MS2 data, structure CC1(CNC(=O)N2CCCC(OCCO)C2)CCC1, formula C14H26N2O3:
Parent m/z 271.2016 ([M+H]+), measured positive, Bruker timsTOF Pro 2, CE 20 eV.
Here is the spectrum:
84.0812   87 (C5H10N+) | 100.1129   2 (C6H14N+) | 110.0608   15 (C6H8NO+) |
128.0714   20 (C6H10NO2+) | 146.1185   90 (C7H16NO2+) | 172.0976   39 (C8H14NO3+) |
209.1654   23 (C12H21N2O+) | 271.2022   100 (C14H27N2O3+)
